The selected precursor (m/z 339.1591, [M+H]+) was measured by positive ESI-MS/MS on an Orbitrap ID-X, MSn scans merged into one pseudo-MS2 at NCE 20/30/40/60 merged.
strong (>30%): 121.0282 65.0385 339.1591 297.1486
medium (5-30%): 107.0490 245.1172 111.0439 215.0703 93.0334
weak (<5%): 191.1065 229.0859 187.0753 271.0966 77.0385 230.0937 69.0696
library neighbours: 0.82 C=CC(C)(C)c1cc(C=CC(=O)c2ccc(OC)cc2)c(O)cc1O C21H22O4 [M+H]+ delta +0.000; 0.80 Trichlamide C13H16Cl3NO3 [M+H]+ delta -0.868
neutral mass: 338.1518
formula: C21H22O4
diagnostic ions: 77.0385 = phenyl
class: Phenylpropanoids and polyketides / Linear 1,3-diarylpropanoids
smiles: C=C(C)C(C)c1cc(C=CC(=O)c2ccc(O)cc2)c(OC)cc1O
name: Licochalcone E
main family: Fabaceae
